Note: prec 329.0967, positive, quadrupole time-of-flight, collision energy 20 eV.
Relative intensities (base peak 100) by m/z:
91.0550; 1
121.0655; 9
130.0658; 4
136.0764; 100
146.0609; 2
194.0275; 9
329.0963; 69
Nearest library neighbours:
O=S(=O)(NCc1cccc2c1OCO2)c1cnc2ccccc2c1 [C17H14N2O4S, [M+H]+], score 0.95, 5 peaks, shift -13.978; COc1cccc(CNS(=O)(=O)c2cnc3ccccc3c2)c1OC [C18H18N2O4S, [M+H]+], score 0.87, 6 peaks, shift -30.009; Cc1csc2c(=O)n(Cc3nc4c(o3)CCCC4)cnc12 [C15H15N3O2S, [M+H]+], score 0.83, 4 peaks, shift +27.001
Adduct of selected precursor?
[M+H]+
How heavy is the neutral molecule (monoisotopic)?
328.0882
MolecularFormula:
C17H16N2O3S
Inferred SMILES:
COc1ccccc1CNS(=O)(=O)c1cnc2ccccc2c1
